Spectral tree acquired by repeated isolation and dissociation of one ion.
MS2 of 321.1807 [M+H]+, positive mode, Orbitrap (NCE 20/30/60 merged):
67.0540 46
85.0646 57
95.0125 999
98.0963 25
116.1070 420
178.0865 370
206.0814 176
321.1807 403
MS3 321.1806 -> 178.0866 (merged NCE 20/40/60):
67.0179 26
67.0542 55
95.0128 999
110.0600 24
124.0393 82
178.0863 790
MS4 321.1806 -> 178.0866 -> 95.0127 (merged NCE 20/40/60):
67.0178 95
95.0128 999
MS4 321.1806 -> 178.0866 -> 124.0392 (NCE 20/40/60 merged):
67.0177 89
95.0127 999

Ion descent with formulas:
C17H25N2O4+ -(C7H13NO2)-> C10H12NO2+ -(C5H9N)-> C5H3O2+
C17H25N2O4+ -(C7H13NO2)-> C10H12NO2+ -(C4H6)-> C6H6NO2+
{"formula": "C17H24N2O4", "smiles": "CN(CC1CCCO1)C(=O)C1CCN(C(=O)c2ccoc2)CC1"}
